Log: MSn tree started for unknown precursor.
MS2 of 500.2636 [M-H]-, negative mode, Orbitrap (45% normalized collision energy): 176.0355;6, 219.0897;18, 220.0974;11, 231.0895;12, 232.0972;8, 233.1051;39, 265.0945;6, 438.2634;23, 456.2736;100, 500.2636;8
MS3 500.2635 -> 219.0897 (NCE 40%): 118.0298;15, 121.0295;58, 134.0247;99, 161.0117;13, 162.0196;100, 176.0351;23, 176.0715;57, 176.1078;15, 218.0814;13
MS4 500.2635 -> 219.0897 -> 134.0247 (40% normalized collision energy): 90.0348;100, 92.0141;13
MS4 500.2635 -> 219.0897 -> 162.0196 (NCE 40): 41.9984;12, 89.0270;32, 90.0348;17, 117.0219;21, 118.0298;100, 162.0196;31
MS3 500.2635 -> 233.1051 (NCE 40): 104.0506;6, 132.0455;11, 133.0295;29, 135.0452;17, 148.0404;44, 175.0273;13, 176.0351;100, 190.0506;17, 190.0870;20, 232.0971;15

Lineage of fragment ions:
C28H38NO7- -(C16H25O4)-> C12H13NO3- -(C5H9O)-> C7H4NO2-
C28H38NO7- -(C16H25O4)-> C12H13NO3- -(C4H9)-> C8H4NO3-
C28H38NO7- -(C15H23O4)-> C13H15NO3-
Which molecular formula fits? C28H39NO7
What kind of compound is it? Organic acids and derivatives > Carboxylic acids and derivatives > Amino acids, peptides, and analogues
What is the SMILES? CC(C)C(C(=O)O)N1Cc2c(cc(O)c3c2OC2(C3)C(C)CCC3C(C)(C)C(O)C(O)CC32C)C1=O
Literature-reported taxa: Stachybotrys chartarum
